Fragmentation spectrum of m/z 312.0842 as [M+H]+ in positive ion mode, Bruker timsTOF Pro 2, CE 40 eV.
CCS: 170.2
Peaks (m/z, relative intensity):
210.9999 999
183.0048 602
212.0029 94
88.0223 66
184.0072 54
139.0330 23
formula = C13H17N3O2S2
smiles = CN(C)c1nc2sc(C(=O)NC3CCCOC3)cc2s1
name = 2-(dimethylamino)-N-[(3S)-oxan-3-yl]thieno[2,3-d][1,3]thiazole-5-carboxamide
